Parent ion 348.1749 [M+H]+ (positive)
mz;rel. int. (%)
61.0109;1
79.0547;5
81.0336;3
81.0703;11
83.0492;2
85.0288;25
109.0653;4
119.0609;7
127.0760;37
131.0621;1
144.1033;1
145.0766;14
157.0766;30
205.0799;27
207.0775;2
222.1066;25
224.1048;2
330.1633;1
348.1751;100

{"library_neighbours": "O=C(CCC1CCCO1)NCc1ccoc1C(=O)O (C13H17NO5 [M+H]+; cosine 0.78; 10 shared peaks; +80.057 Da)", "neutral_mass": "347.1667", "formula": "C18H25N3O2S", "fragments": "205.0799 C11H13N2S+, 157.0766 C10H9N2+, 127.0760 C7H11O2+", "smiles": "CSCCC(NC(=O)CCC1CCCO1)c1nc2ccccc2[nH]1", "instrument": "Bruker timsTOF Pro 2", "collision_energy": "20/40/60 eV combined", "ccs": "182.5"}
